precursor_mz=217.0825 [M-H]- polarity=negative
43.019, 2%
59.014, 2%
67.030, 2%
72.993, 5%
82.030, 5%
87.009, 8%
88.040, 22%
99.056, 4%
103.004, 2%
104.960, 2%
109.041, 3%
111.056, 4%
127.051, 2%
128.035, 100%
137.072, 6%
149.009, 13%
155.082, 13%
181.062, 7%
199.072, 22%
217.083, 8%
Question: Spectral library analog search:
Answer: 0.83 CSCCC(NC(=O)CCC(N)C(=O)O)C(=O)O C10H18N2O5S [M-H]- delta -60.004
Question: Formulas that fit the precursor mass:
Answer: C11H19ClS (+0.8 ppm), C8H14N2O5 (-2.3 ppm), C9H15FN2OS (+4.0 ppm), C14H12F2 (-4.3 ppm)
Question: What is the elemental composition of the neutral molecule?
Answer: C8H14N2O5
Question: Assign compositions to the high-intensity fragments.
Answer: 199.072 C8H11N2O4-; 181.062 C8H9N2O3-; 155.082 C7H11N2O2-; 137.072 C7H9N2O-; 128.035 C5H6NO3-; 88.040 C3H6NO2-; 87.009 C3H3O3-; 82.030 C4H4NO-
Question: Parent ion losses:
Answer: H2O (water) to 199.072; H4O2 (two waters) to 181.062; C5H7NO3 (pyroglutamic acid) to 88.040
Question: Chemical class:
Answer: Amino acids, peptides, and analogues
Question: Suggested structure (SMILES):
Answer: CC(NC(=O)CCC(N)C(=O)O)C(=O)O
Question: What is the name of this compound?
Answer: Gamma-Glutamylalanine
Question: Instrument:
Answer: Orbitrap ID-X, MSn scans merged into one pseudo-MS2
Question: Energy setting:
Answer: NCE 15/20/40/60 merged
